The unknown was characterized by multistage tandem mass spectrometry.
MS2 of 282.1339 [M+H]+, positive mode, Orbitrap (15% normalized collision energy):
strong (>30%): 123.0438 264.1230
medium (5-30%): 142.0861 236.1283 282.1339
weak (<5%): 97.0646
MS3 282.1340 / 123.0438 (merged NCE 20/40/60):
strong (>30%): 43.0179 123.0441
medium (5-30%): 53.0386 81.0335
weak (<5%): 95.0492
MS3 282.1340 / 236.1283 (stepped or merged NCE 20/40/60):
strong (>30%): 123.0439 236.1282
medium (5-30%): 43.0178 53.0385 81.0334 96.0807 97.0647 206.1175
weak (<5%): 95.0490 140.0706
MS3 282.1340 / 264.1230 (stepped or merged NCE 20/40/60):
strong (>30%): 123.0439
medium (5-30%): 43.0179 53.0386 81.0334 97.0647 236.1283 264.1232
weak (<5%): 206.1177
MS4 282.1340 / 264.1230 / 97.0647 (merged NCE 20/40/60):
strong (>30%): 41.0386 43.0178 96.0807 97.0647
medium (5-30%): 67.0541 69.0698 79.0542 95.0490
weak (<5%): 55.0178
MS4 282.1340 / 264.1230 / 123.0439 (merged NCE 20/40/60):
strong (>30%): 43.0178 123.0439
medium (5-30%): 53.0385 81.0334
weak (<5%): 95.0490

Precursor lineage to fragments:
C14H20NO5+, minus C7H13NO3 gives C7H7O2+
C14H20NO5+, minus CH2O2 gives C13H18NO3+
C14H20NO5+, minus H2O gives C14H18NO4+, minus C8H9NO3 gives C6H9O+
C14H20NO5+, minus H2O gives C14H18NO4+, minus C7H11NO2 gives C7H7O2+
Formula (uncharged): C14H19NO5. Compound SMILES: Cc1cc(C(=O)NCC2(C(=O)O)CCOCC2)c(C)o1.
